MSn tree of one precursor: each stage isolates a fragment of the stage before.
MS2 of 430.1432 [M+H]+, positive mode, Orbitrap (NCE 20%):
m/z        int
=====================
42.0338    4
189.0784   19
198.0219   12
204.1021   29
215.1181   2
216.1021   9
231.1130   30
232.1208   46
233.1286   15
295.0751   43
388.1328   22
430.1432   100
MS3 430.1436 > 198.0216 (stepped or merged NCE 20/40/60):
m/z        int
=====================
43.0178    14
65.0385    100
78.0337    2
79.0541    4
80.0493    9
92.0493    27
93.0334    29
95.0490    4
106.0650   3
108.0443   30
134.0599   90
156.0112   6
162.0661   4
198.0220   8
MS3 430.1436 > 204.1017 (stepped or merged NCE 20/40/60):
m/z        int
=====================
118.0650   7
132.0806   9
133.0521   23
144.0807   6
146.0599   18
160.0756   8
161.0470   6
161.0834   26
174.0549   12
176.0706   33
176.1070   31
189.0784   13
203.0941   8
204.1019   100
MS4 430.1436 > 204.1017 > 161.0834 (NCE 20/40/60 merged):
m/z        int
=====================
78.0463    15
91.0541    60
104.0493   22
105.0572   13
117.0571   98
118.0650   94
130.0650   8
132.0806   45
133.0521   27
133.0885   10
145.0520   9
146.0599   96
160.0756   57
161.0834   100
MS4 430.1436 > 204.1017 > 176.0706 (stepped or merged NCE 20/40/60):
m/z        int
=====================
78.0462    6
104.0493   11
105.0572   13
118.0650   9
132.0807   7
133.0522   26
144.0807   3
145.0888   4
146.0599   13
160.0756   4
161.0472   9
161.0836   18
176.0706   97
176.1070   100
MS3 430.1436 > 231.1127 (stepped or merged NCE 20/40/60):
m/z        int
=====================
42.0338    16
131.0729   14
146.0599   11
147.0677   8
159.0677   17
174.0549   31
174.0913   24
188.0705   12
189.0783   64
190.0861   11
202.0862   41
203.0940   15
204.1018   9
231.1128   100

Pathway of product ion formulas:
C21H24N3O5S+ -(C13H16N2O2)-> C8H8NO3S+
C21H24N3O5S+ -(C9H10N2O3S)-> C12H14NO2+ -(C2H3O)-> C10H11NO+
C21H24N3O5S+ -(C9H10N2O3S)-> C12H14NO2+ -(C2H4)-> C10H10NO2+
C21H24N3O5S+ -(C8H9NO3S)-> C13H15N2O2+
1. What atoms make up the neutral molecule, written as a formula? C21H23N3O5S
2. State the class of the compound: Benzenoids / Benzene and substituted derivatives
3. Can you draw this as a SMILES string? COc1ccc2c(c1)C1(CCN(S(=O)(=O)c3ccc(NC(C)=O)cc3)C1)C(=O)N2C
4. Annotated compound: N-[4-({5-METHOXY-1-METHYL-2-OXO-1,2-DIHYDROSPIRO[INDOLE-3,3'-PYRROLIDIN]-1'-YL}SULFONYL)PHENYL]ACETAMIDE
